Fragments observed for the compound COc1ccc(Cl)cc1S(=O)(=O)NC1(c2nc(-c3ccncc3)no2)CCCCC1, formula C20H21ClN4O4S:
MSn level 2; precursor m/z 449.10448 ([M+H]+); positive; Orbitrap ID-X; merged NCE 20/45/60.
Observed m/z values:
{96.08065(17%)(C6H10N+)  97.08848(17%)(C6H11N+)  105.04456(100%)  112.07564(11%)  113.01504(15%)(C6H6Cl+)  121.03945(46%)  148.05050(76%)(C7H6N3O+)  449.10499(40%)(C20H22ClN4O4S+)}
